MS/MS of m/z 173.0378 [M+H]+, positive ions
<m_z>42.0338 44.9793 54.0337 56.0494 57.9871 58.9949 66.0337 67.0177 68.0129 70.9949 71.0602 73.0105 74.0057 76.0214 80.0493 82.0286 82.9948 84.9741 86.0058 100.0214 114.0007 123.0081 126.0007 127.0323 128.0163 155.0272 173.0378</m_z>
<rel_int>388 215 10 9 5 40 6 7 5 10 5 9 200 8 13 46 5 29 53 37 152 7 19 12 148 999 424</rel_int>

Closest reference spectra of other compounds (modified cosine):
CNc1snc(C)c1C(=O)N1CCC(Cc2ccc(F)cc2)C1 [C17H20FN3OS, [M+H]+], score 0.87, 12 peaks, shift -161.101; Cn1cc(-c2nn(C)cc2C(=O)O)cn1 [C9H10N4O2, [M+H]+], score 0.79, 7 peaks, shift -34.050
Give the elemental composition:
C6H8N2O2S
Main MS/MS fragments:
155.0272 C6H7N2OS+, 128.0163 C5H6NOS+, 114.0007 C4H4NOS+
Candidate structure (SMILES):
CNc1snc(C)c1C(=O)O
Instrument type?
Orbitrap ID-X, MSn scans merged into one pseudo-MS2
CE:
stepped or merged NCE 20/30/40/60
